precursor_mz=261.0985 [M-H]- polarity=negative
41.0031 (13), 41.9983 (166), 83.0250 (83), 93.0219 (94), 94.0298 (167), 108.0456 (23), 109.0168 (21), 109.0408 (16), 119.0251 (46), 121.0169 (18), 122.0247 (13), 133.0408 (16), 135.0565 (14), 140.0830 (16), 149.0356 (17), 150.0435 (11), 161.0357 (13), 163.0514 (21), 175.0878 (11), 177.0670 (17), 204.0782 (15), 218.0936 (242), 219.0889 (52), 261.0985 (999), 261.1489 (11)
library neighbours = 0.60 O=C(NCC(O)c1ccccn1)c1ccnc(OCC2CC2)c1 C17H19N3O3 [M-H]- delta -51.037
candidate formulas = C7H15ClN8O (+0.2 ppm), C7H14F4N4O2 (+1.9 ppm), C10H16F2N4S (-2.3 ppm), C12H14N4O3 (-3.1 ppm); 9 CHNOPSFCl formulas within 5 ppm
formula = C12H14N4O3
smiles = O=C(c1ccc(=O)[nH]c1)N1CCN2C(=O)NCC2C1
instrument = Orbitrap ID-X, MSn scans merged into one pseudo-MS2
collision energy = merged NCE 20/40/45/60
